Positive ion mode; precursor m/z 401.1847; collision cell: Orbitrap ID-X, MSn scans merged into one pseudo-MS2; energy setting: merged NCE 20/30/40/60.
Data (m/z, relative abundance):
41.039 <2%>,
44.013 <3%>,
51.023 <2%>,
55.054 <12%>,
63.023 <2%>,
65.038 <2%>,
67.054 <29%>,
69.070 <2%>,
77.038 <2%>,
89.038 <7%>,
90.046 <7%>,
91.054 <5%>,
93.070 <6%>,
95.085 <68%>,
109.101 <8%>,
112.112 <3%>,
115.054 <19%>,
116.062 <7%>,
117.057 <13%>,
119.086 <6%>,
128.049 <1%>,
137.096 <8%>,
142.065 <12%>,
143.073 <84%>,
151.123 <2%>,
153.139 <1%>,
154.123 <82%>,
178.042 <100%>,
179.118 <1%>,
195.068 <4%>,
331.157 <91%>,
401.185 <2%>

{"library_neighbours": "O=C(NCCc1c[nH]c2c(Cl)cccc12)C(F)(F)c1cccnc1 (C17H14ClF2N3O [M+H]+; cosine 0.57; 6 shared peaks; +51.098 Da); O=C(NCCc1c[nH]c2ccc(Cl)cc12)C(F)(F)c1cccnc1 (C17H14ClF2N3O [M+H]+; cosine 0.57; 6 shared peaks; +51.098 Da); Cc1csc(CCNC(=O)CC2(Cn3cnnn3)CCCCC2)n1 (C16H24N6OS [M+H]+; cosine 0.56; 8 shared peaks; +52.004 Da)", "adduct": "[M+H]+", "candidate_formulas": "C15H30FN2O7P (-0.1 ppm), C20H25ClN6O (-1.0 ppm), C19H38Cl2S2 (-4.4 ppm); 54 CHNOPSFCl formulas within 5 ppm", "formula": "C20H25ClN6O", "fragments": "331.157 C19H24ClN2O+, 178.042 C10H9ClN+, 154.123 C9H16NO+, 143.073 C10H9N+, 117.057 C8H7N+, 115.054 C9H7+, 95.085 C7H11+, 67.054 C5H7+", "rdbe": "11", "class": "Indoles", "smiles": "O=C(CC1(Cn2cnnn2)CCCCC1)NCCc1c[nH]c2ccc(Cl)cc12"}
